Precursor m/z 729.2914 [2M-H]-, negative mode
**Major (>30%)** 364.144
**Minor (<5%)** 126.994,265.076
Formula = C18H24ClN3O3
Fragments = 364.144 C18H23ClN3O3-
Name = 5-chloro-2-hydroxy-N-{1-[2-oxo-2-(pyrrolidin-1-yl)ethyl]piperidin-4-yl}benzamide
Smiles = O=C(NC1CCN(CC(=O)N2CCCC2)CC1)c1cc(Cl)ccc1O
Instrument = Bruker timsTOF Pro 2
Collision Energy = stepped 20/40/60 eV
Ccs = 262.4
